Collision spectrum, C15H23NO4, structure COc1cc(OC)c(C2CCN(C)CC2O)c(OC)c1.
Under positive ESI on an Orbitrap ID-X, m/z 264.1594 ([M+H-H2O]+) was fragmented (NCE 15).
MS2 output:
[44.049,82]
[70.065,27]
[181.086,2]
[215.071,2]
[221.117,100]
[264.160,56]
